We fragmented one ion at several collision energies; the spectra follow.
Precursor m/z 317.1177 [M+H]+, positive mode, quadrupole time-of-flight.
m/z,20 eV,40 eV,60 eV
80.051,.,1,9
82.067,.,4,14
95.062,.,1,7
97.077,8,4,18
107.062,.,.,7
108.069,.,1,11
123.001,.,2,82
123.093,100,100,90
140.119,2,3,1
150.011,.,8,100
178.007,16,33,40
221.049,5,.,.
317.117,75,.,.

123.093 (C7H11N2+) is most intense at low collision energy but is overtaken by 150.011 (C8H5ClN+) at high collision energy.
fragments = 178.007 C9H5ClNO+; 150.011 C8H5ClN+; 123.093 C7H11N2+; 108.069 C6H8N2+; 97.077 C5H9N2+
formula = C16H17ClN4O
smiles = Cc1c(C(C)NC(=O)c2[nH]c3ccccc3c2Cl)cnn1C
name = 3-chloro-N-[1-(1,5-dimethyl-1H-pyrazol-4-yl)ethyl]-1H-indole-2-carboxamide
